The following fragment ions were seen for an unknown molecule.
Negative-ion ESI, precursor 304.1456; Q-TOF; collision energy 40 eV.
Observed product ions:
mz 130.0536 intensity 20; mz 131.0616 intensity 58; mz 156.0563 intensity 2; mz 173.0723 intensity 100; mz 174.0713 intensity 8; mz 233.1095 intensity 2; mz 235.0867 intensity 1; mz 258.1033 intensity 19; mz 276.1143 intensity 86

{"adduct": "[M-H]-", "neutral_mass": "305.1528", "precursor_ion": "C19H18N3O-", "neutral_losses": "C2H4 (ethylene) to 276.1143", "formula": "C19H19N3O", "rdbe": "12", "smiles": "Cc1nc2c(C(=O)NC3(c4ccccc4)CCC3)cccc2[nH]1"}
